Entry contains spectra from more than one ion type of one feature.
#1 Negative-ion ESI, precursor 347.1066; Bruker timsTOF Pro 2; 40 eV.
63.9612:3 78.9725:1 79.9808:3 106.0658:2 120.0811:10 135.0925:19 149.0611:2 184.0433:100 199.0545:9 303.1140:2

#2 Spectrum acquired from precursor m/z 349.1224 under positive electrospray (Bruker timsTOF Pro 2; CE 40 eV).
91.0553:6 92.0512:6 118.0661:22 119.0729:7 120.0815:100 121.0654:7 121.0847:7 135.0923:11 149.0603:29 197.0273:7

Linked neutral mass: 348.1139 from 347.1066 as [M-H]-, 348.1151 from 349.1224 as [M+H]+
- Candidate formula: C17H20N2O4S
- Top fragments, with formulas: from the [M-H]- precursor, 199.0545 C8H11N2O2S-; 184.0433 C8H10NO2S-; 135.0925 C8H11N2-; 120.0811 C8H10N-
- Structure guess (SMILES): CCc1cccnc1CNS(=O)(=O)c1cc(C(=O)O)cc(C)c1C
